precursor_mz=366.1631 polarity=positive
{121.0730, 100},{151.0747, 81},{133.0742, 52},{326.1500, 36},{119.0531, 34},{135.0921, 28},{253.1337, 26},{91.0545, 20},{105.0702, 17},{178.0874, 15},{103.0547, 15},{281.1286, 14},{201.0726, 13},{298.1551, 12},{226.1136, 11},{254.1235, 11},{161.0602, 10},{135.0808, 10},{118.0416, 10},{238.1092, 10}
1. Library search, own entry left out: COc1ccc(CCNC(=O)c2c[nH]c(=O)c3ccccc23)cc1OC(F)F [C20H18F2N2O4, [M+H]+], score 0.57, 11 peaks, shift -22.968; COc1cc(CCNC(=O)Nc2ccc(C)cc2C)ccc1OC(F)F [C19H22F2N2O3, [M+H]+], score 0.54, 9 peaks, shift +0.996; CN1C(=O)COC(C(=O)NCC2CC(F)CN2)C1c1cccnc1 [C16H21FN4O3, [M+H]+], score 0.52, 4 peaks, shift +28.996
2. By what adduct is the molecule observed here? [M+H]+
3. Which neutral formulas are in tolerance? C18H21F2N3O3 (+2.0 ppm), C19H28NO2PS (-5.5 ppm), C17H29Cl2NO3 (+9.2 ppm); 70 CHNOPSFCl formulas within 10 ppm
4. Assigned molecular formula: C18H21F2N3O3
5. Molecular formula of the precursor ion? C18H22F2N3O3+
6. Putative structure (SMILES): COc1ccc(CCNC(=O)C2CCCc3[nH]ncc32)cc1OC(F)F
7. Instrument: Bruker timsTOF Pro 2
8. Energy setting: 40 eV
9. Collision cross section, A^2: 175.1
